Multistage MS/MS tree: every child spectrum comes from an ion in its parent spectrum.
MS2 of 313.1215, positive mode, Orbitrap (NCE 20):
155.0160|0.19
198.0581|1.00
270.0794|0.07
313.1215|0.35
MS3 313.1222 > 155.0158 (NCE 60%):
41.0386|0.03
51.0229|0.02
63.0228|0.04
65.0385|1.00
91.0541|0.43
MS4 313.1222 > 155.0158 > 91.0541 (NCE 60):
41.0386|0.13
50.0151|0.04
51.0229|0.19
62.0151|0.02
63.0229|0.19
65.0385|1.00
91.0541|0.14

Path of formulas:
C14H21N2O4S+ -(C7H14N2O2)-> C7H7O2S+ -(O2S)-> C7H7+
Q: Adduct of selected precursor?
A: [M+H]+
Q: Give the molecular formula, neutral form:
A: C14H20N2O4S
Q: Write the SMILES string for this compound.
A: Cc1ccc(S(=O)(=O)N(C)CC(=O)N2CCOCC2)cc1
